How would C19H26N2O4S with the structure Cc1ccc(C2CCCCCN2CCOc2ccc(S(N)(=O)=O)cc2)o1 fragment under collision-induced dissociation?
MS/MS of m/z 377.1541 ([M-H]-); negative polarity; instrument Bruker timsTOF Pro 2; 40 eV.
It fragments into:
strong (>30%): 107.038 170.999 377.154 172.008
weak (<5%): 77.965 184.006
